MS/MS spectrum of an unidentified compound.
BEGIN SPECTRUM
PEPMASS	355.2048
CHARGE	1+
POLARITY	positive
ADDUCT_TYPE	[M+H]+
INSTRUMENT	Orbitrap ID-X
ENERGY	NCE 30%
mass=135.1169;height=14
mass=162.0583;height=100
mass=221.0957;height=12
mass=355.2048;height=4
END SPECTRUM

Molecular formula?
C18H30N2O3S
Annotated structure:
CN(CC(=O)N(C)C1C2CC3CC(C2)CC1C3)C1CCS(=O)(=O)C1
